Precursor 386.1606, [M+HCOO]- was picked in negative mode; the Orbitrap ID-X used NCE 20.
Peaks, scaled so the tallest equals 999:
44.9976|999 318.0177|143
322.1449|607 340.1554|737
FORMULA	C20H23NO4
GROUPS	amide; alcohol; methoxy; benzene ring
SMILES	COc1cc(OC)cc(C(=O)NCC2(O)CCc3ccccc3C2)c1
